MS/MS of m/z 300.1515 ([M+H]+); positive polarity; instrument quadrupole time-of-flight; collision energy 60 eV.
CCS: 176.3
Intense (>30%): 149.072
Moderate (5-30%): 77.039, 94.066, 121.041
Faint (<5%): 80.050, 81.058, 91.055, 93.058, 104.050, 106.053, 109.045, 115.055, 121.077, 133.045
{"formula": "C17H18FN3O", "smiles": "O=C(NC1CC1c1cccc(F)c1)c1[nH]nc2c1CCCC2", "name": "N-[(1R,2S)-2-(3-fluorophenyl)cyclopropyl]-4,5,6,7-tetrahydro-2H-indazole-3-carboxamide"}
